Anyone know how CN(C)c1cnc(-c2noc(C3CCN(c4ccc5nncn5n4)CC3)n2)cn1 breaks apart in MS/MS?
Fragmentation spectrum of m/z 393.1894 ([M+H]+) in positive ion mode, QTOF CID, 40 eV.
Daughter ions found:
95.062;13 C5H7N2+,
121.052;6 C5H5N4+,
148.063;100 C6H6N5+,
164.094;90 C7H10N5+,
174.078;17 C8H8N5+,
202.110;90 C10H12N5+,
212.094;5 C11H10N5+,
230.105;57 C11H12N5O+
CCS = 187.3
